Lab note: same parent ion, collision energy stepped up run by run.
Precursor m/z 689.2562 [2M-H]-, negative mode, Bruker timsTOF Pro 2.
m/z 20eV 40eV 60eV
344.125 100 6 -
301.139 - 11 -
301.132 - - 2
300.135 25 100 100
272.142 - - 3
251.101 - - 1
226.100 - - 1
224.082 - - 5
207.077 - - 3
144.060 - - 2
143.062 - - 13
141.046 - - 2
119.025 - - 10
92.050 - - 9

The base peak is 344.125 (C17H18N3O5-) when the collision energy is low and 300.135 (C16H18N3O3-) when it is high.
{"fragments": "344.125 C17H18N3O5-, 300.135 C16H18N3O3-, 143.062 C9H7N2-", "formula": "C17H19N3O5", "smiles": "COCC1CN(C(=O)c2cc(C(=O)O)nn2-c2ccccc2)CCO1"}
